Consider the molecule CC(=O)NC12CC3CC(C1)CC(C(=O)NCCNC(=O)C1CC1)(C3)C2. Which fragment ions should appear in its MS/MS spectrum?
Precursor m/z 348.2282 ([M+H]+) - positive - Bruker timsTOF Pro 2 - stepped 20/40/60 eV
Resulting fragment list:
major (> 30 %): 150.129 [C10H16N+] / 192.139 [C12H18NO+] / 289.192 [C17H25N2O2+] / 348.229 [C19H30N3O3+]
moderate (5–30 %): 93.071 / 94.066 [C6H8N+] / 111.093 [C6H11N2+] / 112.077 [C6H10NO+] / 133.102 [C10H13+] / 178.124 [C11H16NO+] / 262.192 [C15H24N3O+] / 263.178 [C15H23N2O2+]
